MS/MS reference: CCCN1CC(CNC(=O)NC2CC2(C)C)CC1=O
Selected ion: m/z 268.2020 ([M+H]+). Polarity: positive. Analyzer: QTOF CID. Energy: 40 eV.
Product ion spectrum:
m/z 69.0698, Int. 23 C5H9+; m/z 70.0647, Int. 13 C4H8N+; m/z 71.0725, Int. 13 C4H9N+; m/z 72.0805, Int. 8 C4H10N+; m/z 86.0965, Int. 100 C5H12N+; m/z 96.0445, Int. 17 C5H6NO+; m/z 98.0603, Int. 52 C5H8NO+; m/z 138.0920, Int. 14 C8H12NO+; m/z 140.1078, Int. 29 C8H14NO+; m/z 141.0671, Int. 27 C6H9N2O2+; m/z 157.1347, Int. 22 C8H17N2O+; m/z 183.1139, Int. 38 C9H15N2O2+
Ion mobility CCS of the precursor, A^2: 166.0
